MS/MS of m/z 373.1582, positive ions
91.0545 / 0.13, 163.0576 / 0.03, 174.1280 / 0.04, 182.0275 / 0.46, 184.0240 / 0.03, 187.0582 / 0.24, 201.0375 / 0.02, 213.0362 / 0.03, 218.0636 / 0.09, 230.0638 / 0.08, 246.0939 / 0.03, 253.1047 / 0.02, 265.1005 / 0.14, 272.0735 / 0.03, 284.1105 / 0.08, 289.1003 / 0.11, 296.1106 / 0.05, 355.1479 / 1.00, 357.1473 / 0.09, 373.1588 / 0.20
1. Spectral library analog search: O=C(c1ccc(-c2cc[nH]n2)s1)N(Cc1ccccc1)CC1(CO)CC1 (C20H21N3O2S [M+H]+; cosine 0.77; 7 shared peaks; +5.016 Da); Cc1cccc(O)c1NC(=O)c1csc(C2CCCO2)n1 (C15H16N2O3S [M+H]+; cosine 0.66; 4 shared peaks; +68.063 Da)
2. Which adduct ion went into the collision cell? [M+H]+
3. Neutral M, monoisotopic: 372.1508
4. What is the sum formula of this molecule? C20H24N2O3S
5. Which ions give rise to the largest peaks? 355.1479 C20H23N2O2S+; 265.1005 C13H17N2O2S+; 182.0275 C8H8NO2S+
6. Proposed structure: CC(=O)NCc1ccc(C(=O)N(Cc2ccccc2)CC2(CO)CC2)s1
7. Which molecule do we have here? N-benzyl-5-(acetamidomethyl)-N-{[1-(hydroxymethyl)cyclopropyl]methyl}thiophene-2-carboxamide
8. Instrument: Bruker timsTOF Pro 2
9. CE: 20 eV
10. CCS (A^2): 191.3
